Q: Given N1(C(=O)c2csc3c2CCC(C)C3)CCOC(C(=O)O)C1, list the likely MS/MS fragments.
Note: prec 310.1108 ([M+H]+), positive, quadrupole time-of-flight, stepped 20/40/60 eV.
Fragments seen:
over 30% at m/z 179.0535 [C10H11OS+].
5 to 30% at m/z 151.0584 [C9H11S+], 310.1121 [C15H20NO4S+].
up to 5% at m/z 91.0555, 97.0119 [C5H5S+], 115.0559, 117.0710, 123.0270 [C7H7S+], 130.0505 [C5H8NO3+], 136.0353 [C8H8S+], 149.0428 [C9H9S+], 264.1059 [C14H18NO2S+].
